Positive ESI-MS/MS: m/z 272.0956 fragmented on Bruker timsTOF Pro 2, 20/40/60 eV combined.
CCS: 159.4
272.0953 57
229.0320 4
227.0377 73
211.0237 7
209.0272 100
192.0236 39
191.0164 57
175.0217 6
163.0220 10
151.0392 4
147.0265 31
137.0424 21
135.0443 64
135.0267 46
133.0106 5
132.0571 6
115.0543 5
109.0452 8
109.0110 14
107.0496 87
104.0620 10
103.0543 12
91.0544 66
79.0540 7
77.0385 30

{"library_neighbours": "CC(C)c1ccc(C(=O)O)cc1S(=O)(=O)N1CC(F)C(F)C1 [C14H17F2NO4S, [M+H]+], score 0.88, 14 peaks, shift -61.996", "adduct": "[M+H]+", "formula": "C12H17NO4S", "precursor_ion": "C12H18NO4S+", "smiles": "CC(C)c1ccc(C(=O)O)cc1S(=O)(=O)N(C)C"}
